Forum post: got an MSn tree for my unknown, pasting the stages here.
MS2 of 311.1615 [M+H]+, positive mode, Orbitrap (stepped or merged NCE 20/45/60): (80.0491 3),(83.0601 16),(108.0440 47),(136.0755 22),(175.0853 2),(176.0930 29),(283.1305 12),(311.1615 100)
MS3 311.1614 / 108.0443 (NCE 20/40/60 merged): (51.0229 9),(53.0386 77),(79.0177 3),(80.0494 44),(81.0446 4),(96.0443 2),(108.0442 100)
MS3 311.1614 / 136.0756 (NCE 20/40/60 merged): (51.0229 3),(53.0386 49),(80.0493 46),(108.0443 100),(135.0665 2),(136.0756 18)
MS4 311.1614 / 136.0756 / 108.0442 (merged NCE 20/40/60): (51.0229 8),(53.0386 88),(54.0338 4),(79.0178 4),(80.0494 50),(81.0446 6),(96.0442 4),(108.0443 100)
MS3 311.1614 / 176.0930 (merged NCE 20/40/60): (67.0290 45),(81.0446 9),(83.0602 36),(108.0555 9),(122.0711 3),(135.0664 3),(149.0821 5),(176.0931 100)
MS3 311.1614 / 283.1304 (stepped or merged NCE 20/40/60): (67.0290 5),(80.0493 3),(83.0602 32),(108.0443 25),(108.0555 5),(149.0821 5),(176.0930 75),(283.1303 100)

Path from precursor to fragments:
C16H19N6O+, minus C10H13N5 gives C6H6NO+
C16H19N6O+, minus C8H9N5 gives C8H10NO+, minus C2H4 gives C6H6NO+
C16H19N6O+, minus C8H9NO gives C8H10N5+
C16H19N6O+, minus C2H4 gives C14H15N6O+
1. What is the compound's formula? C16H18N6O
2. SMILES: CCOc1ccc(CNc2cc(-n3ccnc3C)ncn2)cn1
